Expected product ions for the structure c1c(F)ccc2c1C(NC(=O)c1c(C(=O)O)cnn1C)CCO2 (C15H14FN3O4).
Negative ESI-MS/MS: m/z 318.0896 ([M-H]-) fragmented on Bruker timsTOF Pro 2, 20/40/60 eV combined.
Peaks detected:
274.100 : 100 [C14H13FN3O2-]
246.069 : 85 [C12H9FN3O2-]
318.090 : 76 [C15H13FN3O4-]
111.026 : 51 [C6H4FO-]
136.020 : 19 [C7H3FNO-]
192.046 : 8 [C10H7FNO2-]
81.046 : 6 [C4H5N2-]
152.051 : 5
Collision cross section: 170.7
